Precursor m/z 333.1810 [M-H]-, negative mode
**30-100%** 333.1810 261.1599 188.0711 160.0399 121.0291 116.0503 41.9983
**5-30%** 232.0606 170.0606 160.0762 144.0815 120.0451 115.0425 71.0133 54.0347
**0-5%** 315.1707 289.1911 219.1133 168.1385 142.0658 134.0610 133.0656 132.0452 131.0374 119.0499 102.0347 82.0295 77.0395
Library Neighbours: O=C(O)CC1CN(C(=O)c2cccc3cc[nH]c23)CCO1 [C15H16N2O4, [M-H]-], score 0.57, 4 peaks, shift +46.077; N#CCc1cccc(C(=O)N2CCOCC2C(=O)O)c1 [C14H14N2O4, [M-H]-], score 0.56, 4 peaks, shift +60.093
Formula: C18H26N2O4
Class: Carboxylic acids and derivatives / Amino acids, peptides, and analogues
Smiles: CCCN(CCC)C(=O)C(CCC(=O)O)NC(=O)c1ccccc1
Name: proglumide
Instrument: Orbitrap ID-X, MSn scans merged into one pseudo-MS2
Collision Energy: stepped or merged NCE 20/30/40/60
